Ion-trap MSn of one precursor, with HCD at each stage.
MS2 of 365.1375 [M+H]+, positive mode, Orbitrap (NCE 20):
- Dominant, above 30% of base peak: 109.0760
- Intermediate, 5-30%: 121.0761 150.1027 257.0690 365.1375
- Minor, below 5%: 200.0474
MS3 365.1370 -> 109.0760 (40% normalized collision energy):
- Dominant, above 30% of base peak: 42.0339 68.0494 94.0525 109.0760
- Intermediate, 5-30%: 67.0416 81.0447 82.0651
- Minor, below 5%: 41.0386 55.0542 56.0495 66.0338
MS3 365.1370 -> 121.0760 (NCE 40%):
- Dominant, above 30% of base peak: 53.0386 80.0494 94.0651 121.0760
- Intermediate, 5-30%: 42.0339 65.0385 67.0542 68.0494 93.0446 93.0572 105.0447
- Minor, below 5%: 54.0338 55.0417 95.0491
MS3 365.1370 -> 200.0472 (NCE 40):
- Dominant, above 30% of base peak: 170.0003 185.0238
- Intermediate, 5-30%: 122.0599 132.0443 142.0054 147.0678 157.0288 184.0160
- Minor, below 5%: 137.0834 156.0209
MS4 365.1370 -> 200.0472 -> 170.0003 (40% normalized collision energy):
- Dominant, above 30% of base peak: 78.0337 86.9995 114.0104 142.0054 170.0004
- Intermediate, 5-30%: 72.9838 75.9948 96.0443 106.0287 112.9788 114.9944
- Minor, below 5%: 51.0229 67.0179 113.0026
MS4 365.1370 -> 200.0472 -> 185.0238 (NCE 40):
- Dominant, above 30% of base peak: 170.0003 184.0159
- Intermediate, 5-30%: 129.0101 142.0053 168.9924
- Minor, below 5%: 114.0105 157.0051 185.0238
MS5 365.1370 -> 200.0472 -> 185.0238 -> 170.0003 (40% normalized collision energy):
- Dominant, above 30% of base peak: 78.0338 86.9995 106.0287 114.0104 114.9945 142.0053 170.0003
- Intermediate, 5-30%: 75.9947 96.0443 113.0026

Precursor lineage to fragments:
C17H22ClN4O3+ -(C11H13ClN2O3)-> C6H9N2+
C17H22ClN4O3+ -(C10H13ClN2O3)-> C7H9N2+
C17H22ClN4O3+ -(C8H11N3O)-> C9H11ClNO2+ -(C2H6)-> C7H5ClNO2+
C17H22ClN4O3+ -(C8H11N3O)-> C9H11ClNO2+ -(CH3)-> C8H8ClNO2+ -(CH3)-> C7H5ClNO2+
Top-ranked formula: C17H21ClN4O3
Please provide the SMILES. COc1cc(OC)c(NC(=O)CN2CCc3c(ncn3C)C2)cc1Cl
